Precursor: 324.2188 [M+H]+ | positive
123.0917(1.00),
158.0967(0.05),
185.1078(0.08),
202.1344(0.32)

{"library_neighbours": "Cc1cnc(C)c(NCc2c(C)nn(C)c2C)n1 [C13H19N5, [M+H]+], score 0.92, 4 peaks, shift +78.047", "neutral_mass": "323.2110", "candidate_formulas": "C16H34FNS2 (-0.5 ppm), C19H25N5 (+1.6 ppm), C16H26FN5O (-1.9 ppm), C11H29N7O2S (+3.6 ppm), C18H30ClN3 (-4.0 ppm); 7 CHNOPSFCl formulas within 5 ppm", "formula": "C19H25N5", "precursor_ion": "C19H26N5+", "smiles": "Cc1ccc(C)c(-n2ncc(NC(C)c3cc(C)n(C)n3)c2C)c1", "instrument": "Orbitrap ID-X", "collision_energy": "NCE 30"}
